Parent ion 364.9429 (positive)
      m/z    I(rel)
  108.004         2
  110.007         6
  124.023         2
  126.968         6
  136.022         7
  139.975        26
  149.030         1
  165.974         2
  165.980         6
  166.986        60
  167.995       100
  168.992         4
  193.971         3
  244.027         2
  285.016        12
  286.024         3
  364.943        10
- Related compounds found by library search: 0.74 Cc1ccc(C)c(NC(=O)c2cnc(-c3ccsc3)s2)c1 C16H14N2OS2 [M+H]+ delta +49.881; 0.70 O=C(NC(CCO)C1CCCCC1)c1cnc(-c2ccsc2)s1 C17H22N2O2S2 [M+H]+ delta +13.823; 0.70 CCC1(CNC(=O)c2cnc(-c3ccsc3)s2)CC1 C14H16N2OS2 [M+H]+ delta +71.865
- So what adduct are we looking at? [M+H]+
- Anyone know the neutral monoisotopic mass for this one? 363.9340
- State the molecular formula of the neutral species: C14H9BrN2OS2
- What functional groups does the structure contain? amide, benzene ring, thiophene, thiazole, aryl bromide
- Which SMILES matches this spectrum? O=C(Nc1ccccc1Br)c1cnc(-c2cccs2)s1
- MS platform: Bruker timsTOF Pro 2
- Which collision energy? 40 eV
